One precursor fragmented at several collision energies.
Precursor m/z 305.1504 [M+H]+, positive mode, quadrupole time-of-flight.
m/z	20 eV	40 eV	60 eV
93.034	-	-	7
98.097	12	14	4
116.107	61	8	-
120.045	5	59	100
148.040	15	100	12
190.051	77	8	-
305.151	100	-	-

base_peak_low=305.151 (C16H21N2O4+); base_peak_high=120.045 (C7H6NO+)
FRAGMENTS	190.051 C10H8NO3+; 148.040 C8H6NO2+; 120.045 C7H6NO+; 116.107 C6H14NO+; 98.097 C6H12N+
FORMULA	C16H20N2O4
SMILES	CC1CN(C(=O)CC2Oc3ccccc3NC2=O)CCC1O
